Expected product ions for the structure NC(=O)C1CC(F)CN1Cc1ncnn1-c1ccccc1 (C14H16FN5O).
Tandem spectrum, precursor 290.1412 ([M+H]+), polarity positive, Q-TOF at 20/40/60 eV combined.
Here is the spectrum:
290.141 (20, C14H17FN5O+), 245.120 (71, C13H14FN4+), 225.114 (43, C13H13N4+), 158.072 (35, C9H8N3+), 146.074 (8), 145.078 (44, C6H10FN2O+), 131.061 (19), 104.050 (4), 88.056 (100, C4H7FN+), 80.050 (5, C5H6N+), 77.039 (5, C6H5+), 68.050 (10, C4H6N+)
CCS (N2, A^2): 164.1
